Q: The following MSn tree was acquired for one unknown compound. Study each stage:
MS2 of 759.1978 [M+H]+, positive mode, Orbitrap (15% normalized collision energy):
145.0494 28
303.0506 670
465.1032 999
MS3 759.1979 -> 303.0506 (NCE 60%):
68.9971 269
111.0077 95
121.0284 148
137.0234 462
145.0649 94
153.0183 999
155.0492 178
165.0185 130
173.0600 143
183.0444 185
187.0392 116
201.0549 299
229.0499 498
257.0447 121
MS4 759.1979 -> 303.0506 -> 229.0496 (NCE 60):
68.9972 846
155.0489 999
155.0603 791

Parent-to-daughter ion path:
C32H39O21+ -(C17H28O14)-> C15H11O7+
- Which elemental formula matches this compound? C32H38O21
- Which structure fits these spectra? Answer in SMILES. O=c1c(OC2OC(CO)C(O)C(OC3OC(CO)C(O)C(O)C3OC3OCC(O)C(O)C3O)C2O)c(-c2ccc(O)c(O)c2)oc2cc(O)cc(O)c12
